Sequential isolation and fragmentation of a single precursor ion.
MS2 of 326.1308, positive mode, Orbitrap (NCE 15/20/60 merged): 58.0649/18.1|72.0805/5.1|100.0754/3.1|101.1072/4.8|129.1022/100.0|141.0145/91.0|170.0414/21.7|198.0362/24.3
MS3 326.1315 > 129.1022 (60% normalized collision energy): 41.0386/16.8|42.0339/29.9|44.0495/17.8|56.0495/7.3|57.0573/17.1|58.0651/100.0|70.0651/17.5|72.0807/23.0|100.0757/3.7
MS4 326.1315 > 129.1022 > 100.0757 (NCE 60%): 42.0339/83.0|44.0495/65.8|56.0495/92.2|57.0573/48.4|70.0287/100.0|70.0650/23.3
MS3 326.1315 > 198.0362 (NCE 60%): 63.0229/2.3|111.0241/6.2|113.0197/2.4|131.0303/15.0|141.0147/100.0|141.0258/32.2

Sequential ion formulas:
C15H18F2N3O3+ -(C9H5F2NO2)-> C6H13N2O+ -(CH3N)-> C5H10NO+
C15H18F2N3O3+ -(C6H12N2O)-> C9H6F2NO2+
Question: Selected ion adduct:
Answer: [M+H]+
Question: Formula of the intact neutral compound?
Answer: C15H17F2N3O3
Question: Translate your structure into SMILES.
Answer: CC1CN(C(=O)CNC(=O)c2ccc(F)cc2F)CC(=O)N1C
